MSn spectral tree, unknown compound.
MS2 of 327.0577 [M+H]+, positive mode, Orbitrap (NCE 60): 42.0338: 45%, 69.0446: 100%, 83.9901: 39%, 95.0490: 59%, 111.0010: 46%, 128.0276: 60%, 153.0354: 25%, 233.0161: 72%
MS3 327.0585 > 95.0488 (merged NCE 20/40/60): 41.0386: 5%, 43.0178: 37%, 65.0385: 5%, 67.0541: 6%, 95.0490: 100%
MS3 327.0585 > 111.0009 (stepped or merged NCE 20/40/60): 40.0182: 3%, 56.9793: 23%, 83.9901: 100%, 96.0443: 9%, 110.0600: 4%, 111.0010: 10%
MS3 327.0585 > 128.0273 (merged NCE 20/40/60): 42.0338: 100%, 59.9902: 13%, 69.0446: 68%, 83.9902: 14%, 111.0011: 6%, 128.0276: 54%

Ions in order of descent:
C12H15N4O3S2+ -(C6H8N4O2S2)-> C6H7O+
{"formula": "C12H14N4O3S2", "smiles": "Cc1ccc(CNS(=O)(=O)c2c(C)nc3sc(C)nn23)o1", "name": "2,6-DIMETHYL-N-[(5-METHYLFURAN-2-YL)METHYL]IMIDAZO[2,1-B][1,3,4]THIADIAZOLE-5-SULFONAMIDE"}
